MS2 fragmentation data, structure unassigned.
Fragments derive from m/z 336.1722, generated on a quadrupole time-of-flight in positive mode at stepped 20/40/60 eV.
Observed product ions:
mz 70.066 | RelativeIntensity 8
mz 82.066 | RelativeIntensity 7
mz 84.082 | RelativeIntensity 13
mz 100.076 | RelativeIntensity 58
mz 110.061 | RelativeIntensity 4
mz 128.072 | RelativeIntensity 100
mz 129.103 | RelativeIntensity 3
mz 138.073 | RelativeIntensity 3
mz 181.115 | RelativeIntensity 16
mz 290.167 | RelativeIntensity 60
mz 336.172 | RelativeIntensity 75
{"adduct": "[M+H]+", "neutral_mass": "335.1645", "precursor_ion": "C17H23FN3O3+", "fragments": "290.167 C16H21FN3O+, 181.115 C10H14FN2+, 138.073 C8H9FN+, 128.072 C6H10NO2+, 100.076 C5H10NO+, 84.082 C5H10N+, 82.066 C5H8N+, 70.066 C4H8N+", "neutral_losses": "CH2O2 (formic acid (or H2O + CO)) to 290.167", "diagnostic_ions": "70.066 = pyrrolinium (proline/pyrrolidine immonium)", "formula": "C17H22FN3O3", "rdbe": "8", "groups": "carboxylic acid, amide, tertiary amine, aniline nitrogen, benzene ring, piperazine, pyrrolidine", "name": "(2R)-1-{2-[4-(2-fluorophenyl)piperazin-1-yl]-2-oxoethyl}pyrrolidine-2-carboxylic acid", "smiles": "O=C(O)C1CCCN1CC(=O)N1CCN(c2ccccc2F)CC1"}
